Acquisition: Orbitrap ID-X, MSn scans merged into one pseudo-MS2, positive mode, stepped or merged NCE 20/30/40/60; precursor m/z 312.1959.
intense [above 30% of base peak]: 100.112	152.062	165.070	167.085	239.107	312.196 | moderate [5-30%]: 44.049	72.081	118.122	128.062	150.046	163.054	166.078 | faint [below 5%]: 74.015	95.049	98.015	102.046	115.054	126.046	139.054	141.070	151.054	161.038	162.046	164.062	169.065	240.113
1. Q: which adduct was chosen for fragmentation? [M+H]+
2. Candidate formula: C20H25NO2
3. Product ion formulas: 239.107 C16H15O2+; 167.085 C13H11+; 165.070 C13H9+; 100.112 C6H14N+; 44.049 C2H6N+
4. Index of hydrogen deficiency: 9
5. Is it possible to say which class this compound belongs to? Diphenylmethanes
6. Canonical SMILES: CCN(CC)CCOC(=O)C(c1ccccc1)c1ccccc1
7. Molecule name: adiphenine
